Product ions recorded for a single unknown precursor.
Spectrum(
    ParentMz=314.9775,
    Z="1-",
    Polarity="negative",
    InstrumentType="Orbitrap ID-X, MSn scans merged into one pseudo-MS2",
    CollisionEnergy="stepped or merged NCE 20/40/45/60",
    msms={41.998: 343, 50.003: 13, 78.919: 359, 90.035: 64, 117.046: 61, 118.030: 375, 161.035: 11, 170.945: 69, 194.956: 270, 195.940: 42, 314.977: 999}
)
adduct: [M-H]-
precursor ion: C14H8BrN2O2-
formula: C14H9BrN2O2
rdbe: 11
groups: benzene ring, pyrimidine, aryl bromide
smiles: O=c1[nH]c2ccccc2c(=O)n1-c1ccc(Br)cc1
